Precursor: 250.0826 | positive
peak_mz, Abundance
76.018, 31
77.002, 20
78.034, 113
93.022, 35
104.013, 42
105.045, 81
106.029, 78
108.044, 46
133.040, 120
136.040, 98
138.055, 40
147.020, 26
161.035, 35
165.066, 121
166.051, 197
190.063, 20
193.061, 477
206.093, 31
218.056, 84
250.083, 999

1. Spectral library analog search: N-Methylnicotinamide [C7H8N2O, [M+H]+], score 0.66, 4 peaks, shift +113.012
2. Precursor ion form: [M+H]+
3. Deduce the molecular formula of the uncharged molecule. C11H11N3O4
4. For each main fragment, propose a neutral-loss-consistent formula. 218.056 C10H8N3O3+, 206.093 C10H12N3O2+, 161.035 C8H5N2O2+
5. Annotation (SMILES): COC(=O)c1cnc2c(c1)c(=O)n(C)c(=O)n2C
6. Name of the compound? methyl 1,3-dimethyl-2,4-dioxo-1H,2H,3H,4H-pyrido[2,3-d]pyrimidine-6-carboxylate
7. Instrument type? Bruker timsTOF Pro 2
8. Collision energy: 20/40/60 eV combined
9. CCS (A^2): 152.7
